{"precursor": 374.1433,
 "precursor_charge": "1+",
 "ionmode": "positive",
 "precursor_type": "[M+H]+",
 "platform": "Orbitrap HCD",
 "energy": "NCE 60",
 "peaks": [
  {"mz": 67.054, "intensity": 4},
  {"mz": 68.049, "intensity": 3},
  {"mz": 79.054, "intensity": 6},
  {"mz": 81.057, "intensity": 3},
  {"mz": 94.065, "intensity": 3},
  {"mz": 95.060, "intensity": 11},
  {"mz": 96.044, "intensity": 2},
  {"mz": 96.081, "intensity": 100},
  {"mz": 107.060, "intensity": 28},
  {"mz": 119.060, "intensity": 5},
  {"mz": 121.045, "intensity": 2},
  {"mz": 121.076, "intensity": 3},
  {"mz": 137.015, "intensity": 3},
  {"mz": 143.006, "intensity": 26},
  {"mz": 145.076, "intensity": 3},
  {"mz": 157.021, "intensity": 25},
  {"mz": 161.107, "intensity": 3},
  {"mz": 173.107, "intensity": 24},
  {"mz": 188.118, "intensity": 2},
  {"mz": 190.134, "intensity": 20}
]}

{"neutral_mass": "373.1357", "fragments": "173.107 C11H13N2+, 157.021 C8H7ClF+, 143.006 C7H5ClF+, 107.060 C6H7N2+, 96.081 C6H10N+", "formula": "C20H21ClFN3O", "groups": "amide, aniline nitrogen, benzene ring, pyridine, pyrrolidine, aryl fluoride, aryl chloride", "name": "3-(3-chloro-4-fluorophenyl)-1-[5-(pyridin-2-yl)-octahydropyrrolo[3,4-b]pyrrol-1-yl]propan-1-one", "smiles": "O=C(CCc1ccc(F)c(Cl)c1)N1CCC2CN(c3ccccn3)CC21"}
